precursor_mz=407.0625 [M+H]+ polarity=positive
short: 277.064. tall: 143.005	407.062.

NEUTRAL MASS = 406.0554
FORMULA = C19H16ClFN2O3S
GROUPS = methoxy; thioether; benzene ring; aryl fluoride; aryl chloride
SMILES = COc1ccc(-n2ccnc(SCc3ccc(F)cc3Cl)c2=O)cc1OC
INSTRUMENT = Orbitrap ID-X
COLLISION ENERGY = NCE 20%
